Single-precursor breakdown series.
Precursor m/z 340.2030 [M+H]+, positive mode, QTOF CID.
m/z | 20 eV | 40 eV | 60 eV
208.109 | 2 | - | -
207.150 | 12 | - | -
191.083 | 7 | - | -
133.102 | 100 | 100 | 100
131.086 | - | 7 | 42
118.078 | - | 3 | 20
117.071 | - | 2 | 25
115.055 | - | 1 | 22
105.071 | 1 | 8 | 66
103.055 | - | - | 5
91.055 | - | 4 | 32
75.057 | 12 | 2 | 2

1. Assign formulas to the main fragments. 207.150 C12H19N2O+, 133.102 C10H13+, 131.086 C10H11+, 118.078 C9H10+, 117.071 C9H9+, 115.055 C9H7+, 105.071 C8H9+, 91.055 C7H7+
2. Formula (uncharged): C20H25N3O2
3. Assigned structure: Cc1ccc(C)c(C(C)NC(=O)CNC(=O)NCc2ccccc2)c1
4. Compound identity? 2-[(benzylcarbamoyl)amino]-N-[1-(2,5-dimethylphenyl)ethyl]acetamide
